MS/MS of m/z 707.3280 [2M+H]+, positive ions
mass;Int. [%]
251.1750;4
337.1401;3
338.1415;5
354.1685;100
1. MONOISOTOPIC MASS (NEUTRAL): 353.1600
2. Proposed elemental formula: C17H19N7O2
3. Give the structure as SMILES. Cn1cc(C2CCCCN2C(=O)c2ccnc3c(C(N)=O)cnn23)cn1
4. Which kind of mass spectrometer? Bruker timsTOF Pro 2
5. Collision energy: 20 eV
6. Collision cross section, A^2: 259.2
